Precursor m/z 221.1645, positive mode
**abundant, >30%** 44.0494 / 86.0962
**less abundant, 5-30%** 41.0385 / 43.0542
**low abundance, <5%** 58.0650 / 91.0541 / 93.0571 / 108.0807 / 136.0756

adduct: [M+H]+
formula: C13H20N2O
precursor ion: C13H21N2O+
fragments: 93.0571 C6H7N+; 86.0962 C5H12N+; 44.0494 C2H6N+; 43.0542 C3H7+; 41.0385 C3H5+
smiles: CCCNC(C)C(=O)Nc1ccccc1C
name: prilocaine
instrument: Orbitrap ID-X
collision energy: NCE 60%
